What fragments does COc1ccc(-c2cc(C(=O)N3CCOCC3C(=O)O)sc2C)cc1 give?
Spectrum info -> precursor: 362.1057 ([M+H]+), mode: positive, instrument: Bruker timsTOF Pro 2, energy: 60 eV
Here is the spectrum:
#m/z|интенсивность
131.0501|26
144.0583|16
146.0735|90
159.0812|100
160.0351|19
171.0272|16
188.0299|38
231.0478|28
CCS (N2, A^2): 189.1
